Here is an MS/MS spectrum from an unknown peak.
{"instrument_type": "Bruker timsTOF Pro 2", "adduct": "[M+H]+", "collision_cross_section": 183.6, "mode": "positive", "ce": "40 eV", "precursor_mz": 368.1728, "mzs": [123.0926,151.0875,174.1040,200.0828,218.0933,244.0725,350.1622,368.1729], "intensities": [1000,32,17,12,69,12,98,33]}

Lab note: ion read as [M+H]+, so M = 368.1728 - 1.0073 = 367.1655 Da.
The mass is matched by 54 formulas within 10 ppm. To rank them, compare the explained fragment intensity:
C11H23ClFN9O2 +2.2 ppm, 100%
C19H21N5O3 +3.0 ppm, 100%
C14H22ClN9O +5.3 ppm, 100%
C13H22N9O2P +5.8 ppm, 100%
Equal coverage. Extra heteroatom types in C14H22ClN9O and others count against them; C19H21N5O3 stands (+3.0 ppm, RDBE 12).
Explained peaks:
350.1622 C19H20N5O2+, loss of water (H2O)
218.0933 C11H12N3O2+, loss of C8H10N2O
151.0875 C8H11N2O+, loss of C11H11N3O2
123.0926 C7H11N2+, loss of C12H11N3O3
Fragment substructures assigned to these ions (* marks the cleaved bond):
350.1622 *C(=O)c1cnn(-c2cccc(NC(=O)Cc3c(C)nn(C)c3C)c2)c1C
218.0933 *Nc1cccc(-n2ncc(C(=O)O)c2C)c1
151.0875 *C(=O)Cc1c(C)nn(C)c1C
123.0926 *Cc1c(C)nn(C)c1C
Best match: c1ccc(-n2ncc(C(=O)O)c2C)cc1NC(=O)Cc1c(C)nn(C)c1C [C19H21N5O3]
